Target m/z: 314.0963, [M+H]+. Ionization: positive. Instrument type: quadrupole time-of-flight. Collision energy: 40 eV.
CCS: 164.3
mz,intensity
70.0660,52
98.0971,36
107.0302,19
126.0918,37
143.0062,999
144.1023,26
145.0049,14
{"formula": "C15H17ClFNO3", "fragments": "143.0062 C7H5ClF+, 126.0918 C7H12NO+, 98.0971 C6H12N+, 70.0660 C4H8N+", "smiles": "CC(CN(C(=O)Cc1c(F)cccc1Cl)C1CC1)C(=O)O"}
